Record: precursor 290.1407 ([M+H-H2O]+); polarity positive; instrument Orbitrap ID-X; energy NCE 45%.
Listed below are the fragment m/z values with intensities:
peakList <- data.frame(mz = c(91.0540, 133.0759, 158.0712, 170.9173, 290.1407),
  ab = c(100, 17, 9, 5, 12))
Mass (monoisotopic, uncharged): 307.1433
Formula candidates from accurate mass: C11H22ClF4N3 (+0.5 ppm), C9H19ClFN9 (+1.3 ppm), C17H17N5O (+2.2 ppm), C9H21F4N5S (-4.5 ppm); 13 CHNOPSFCl formulas within 5 ppm
Molecular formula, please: C17H17N5O
Molecular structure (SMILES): Nc1nc(NCc2ccccc2)nc(-c2ccccc2CO)n1
Name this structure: Ogerin
